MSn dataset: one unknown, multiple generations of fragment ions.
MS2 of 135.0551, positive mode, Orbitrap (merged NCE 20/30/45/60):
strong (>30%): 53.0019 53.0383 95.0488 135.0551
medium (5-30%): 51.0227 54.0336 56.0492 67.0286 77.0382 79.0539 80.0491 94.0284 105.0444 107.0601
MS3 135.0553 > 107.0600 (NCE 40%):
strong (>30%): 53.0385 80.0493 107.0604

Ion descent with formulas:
C7H7N2O+ -(CO)-> C6H7N2+
Q: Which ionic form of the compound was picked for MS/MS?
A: [M+H-H2O]+
Q: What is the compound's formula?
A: C7H8N2O2
Q: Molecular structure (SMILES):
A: O=C(O)c1cc(C2CC2)[nH]n1
Q: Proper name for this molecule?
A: 3-cyclopropyl-1H-pyrazole-5-carboxylic acid
